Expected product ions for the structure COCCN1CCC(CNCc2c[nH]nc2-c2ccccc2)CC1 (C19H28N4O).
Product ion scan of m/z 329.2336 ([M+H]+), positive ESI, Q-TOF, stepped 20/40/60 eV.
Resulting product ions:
156.139 100 C9H18NO+
157.077 64 C10H9N2+
173.166 34 C9H21N2O+
130.066 22
329.234 18 C19H29N4O+
140.050 14 C10H6N+
103.055 7
98.097 5 C6H12N+
116.051 3
117.058 2
124.113 2 C8H14N+
